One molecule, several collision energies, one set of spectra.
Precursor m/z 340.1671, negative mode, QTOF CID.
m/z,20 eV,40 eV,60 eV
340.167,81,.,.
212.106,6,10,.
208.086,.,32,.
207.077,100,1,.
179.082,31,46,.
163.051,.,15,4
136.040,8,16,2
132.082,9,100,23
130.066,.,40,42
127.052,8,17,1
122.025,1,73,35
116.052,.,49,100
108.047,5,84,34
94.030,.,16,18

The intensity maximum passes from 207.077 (C10H11N2O3-) at low energy to 116.052 (C8H6N-) at high energy.
Adduct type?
[M-H]-
Major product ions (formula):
207.077 C10H11N2O3-; 179.082 C9H11N2O2-; 163.051 C8H7N2O2-; 136.040 C7H6NO2-; 132.082 C9H10N-; 130.066 C9H8N-; 127.052 C5H7N2O2-; 122.025 C6H4NO2-
Formula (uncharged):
C19H23N3O3
Annotation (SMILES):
CCNC(=O)CNC(=O)c1ccoc1CN1c2ccccc2CC1C
